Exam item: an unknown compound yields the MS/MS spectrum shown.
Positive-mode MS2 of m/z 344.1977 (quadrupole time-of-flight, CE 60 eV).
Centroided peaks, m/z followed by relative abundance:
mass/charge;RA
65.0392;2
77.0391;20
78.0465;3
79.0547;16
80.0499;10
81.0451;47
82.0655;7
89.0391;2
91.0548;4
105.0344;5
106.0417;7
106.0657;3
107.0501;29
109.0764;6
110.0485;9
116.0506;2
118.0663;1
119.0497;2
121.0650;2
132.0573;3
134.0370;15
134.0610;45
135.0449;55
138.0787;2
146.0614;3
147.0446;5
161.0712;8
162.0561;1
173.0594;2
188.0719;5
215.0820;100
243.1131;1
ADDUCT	[M+H]+
FORMULA	C19H25N3O3
SMILES	Cc1ccc(OCc2nnc(C3CCC3)o2)c(C(=O)NCC(C)C)c1
